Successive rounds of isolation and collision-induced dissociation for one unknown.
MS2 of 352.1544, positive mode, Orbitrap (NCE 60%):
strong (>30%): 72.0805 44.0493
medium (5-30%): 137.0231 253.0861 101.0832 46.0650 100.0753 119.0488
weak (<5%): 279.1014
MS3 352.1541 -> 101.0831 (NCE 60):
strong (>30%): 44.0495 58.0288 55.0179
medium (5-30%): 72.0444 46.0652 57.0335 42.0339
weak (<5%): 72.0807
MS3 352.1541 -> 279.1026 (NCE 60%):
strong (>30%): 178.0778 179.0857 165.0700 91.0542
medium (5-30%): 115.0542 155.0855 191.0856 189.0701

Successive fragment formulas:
C21H22NO4+ -(C16H11O3)-> C5H11NO+
C21H22NO4+ -(C3H7NO)-> C18H15O3+
{"adduct": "[M+H]+", "formula": "C21H21NO4", "smiles": "Cc1ccccc1-c1cc(=O)oc2cc(OC(C)C(=O)N(C)C)ccc12", "name": "IMT1"}
